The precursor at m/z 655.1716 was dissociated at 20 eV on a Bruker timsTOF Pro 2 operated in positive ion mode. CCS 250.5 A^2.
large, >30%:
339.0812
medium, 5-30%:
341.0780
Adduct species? [2M+Na]+
If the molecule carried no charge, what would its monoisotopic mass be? 316.0915
Give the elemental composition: C13H20N2O3S2
Which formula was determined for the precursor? C26H40N4NaO6S4+
